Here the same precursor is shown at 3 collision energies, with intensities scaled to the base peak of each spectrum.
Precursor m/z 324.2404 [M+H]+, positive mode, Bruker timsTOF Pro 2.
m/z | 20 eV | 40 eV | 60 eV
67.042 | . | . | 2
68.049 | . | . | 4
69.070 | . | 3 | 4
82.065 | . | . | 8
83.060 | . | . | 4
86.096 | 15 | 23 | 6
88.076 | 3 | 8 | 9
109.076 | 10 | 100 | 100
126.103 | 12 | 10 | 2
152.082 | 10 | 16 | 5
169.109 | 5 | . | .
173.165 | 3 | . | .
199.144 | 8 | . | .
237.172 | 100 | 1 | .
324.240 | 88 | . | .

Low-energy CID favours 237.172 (C12H21N4O+), whereas high-energy CID favours 109.076 (C6H9N2+).
FORMULA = C16H29N5O2
SMILES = C1COCCN1C(C)(CC)CNC(=O)NCCc1cnn(C)c1
NAME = 3-[2-(1-methyl-1H-pyrazol-4-yl)ethyl]-1-[2-methyl-2-(morpholin-4-yl)butyl]urea
